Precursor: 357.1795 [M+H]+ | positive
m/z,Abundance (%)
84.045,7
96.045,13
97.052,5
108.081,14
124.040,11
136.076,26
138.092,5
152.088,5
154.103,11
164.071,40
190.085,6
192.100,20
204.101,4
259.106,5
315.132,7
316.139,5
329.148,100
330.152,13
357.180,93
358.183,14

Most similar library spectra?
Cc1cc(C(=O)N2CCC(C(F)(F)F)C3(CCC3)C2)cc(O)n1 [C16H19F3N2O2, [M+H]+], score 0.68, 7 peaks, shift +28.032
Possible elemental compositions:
C18H23F3N2O2 (+3.0 ppm), C13H21F5N6 (-7.2 ppm), C19H29ClO4 (-9.0 ppm); 59 CHNOPSFCl formulas within 10 ppm
From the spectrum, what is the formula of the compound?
C18H23F3N2O2
Deduce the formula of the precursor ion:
C18H24F3N2O2+
Best-matching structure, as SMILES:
c1(C)nc(CC2CC2)oc1C(=O)N1CCC(C(F)(F)F)C2(CCC2)C1
Which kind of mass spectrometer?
Bruker timsTOF Pro 2
Collision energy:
40 eV
Collision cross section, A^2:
185.7
